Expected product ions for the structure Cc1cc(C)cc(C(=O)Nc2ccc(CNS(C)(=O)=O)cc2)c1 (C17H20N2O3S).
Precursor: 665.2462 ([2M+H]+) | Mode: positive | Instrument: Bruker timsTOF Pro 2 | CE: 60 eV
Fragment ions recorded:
Dominant [over 30%]: 133.066, 226.123, 238.123
Intermediate [5 to 30%]: 107.087
Minor [up to 5%]: 120.045
CCS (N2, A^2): 247.5
